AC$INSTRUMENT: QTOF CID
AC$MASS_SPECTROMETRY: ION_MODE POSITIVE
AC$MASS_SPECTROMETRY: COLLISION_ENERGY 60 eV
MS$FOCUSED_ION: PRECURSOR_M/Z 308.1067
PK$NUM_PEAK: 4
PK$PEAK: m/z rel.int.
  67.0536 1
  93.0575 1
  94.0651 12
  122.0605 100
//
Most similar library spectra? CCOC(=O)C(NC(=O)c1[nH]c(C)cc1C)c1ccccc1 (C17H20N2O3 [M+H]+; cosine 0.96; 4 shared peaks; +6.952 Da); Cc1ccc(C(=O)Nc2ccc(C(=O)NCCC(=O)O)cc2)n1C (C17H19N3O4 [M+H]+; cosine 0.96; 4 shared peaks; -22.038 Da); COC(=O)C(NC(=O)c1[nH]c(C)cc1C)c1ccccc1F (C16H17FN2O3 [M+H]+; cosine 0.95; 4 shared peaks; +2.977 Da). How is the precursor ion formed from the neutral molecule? [M+H]+. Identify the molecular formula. C14H17N3O3S. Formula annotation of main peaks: 122.0605 C7H8NO+; 94.0651 C6H8N+. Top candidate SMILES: n1(C)ccc(C(=O)NC(C)c2nc(C)c(C(=O)O)s2)c1C.
